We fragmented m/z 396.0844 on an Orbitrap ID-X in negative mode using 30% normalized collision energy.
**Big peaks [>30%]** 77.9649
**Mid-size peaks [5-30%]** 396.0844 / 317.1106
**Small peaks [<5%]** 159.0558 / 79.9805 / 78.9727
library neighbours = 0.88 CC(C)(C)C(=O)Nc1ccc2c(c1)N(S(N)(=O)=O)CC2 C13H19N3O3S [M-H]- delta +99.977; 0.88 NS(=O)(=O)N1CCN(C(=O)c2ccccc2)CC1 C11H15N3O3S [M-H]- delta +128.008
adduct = [M-H]-
formula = C17H17F2N3O4S
fragments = 317.1106 C17H15F2N2O2-; 159.0558 C9H7N2O-; 79.9805 H2NO2S-; 77.9649 NO2S-
smiles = COc1ccc(C(F)(F)C(=O)Nc2ccc3c(c2)N(S(N)(=O)=O)CC3)cc1
